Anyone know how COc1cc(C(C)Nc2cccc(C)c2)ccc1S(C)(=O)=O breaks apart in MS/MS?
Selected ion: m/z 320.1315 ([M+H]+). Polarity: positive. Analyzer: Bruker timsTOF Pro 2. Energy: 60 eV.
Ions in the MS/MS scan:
5–30 %: m/z 77.039 93.058 103.055 108.081 121.065 133.029 135.044
> 30 %: m/z 91.055
